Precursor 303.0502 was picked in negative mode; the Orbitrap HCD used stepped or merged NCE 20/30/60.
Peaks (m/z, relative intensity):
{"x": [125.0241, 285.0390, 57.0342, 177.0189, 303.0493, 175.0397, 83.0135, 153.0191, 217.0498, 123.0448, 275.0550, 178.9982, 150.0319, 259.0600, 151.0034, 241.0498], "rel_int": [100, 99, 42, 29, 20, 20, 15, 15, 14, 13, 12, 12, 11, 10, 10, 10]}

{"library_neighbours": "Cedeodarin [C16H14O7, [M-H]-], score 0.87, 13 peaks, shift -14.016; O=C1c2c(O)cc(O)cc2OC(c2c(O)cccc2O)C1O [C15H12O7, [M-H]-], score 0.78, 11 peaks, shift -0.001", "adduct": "[M-H]-", "formula": "C15H12O7", "precursor_ion": "C15H11O7-", "neutral_losses": "H2O (water) to 285.0390", "name": "Taxifolin", "smiles": "O=C1c2c(O)cc(O)cc2OC(c2ccc(O)c(O)c2)C1O", "reported_from": "Silybum marianum, Pinus sylvestris, Acacia mearnsii and others"}
